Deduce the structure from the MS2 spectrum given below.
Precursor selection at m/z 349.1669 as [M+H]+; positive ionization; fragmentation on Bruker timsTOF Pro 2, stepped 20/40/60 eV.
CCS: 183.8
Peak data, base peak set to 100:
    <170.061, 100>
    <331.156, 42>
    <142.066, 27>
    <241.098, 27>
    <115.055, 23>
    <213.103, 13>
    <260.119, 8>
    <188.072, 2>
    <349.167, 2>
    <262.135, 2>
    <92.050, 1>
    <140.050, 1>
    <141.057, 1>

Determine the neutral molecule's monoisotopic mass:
348.1586
Precursor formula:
C20H21N4O2+
Assign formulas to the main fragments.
331.156 C20H19N4O+; 170.061 C11H8NO+; 142.066 C10H8N+
Identify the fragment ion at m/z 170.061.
C11H8NO+
What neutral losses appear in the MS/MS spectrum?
H2O (water) to 331.156
MolecularFormula:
C20H20N4O2
How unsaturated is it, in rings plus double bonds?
13
Which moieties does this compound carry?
amide, benzene ring, pyridine
Please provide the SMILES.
Cc1ccc(NC(=O)CN(C)C(=O)c2cccc3ccc(C)nc23)nc1
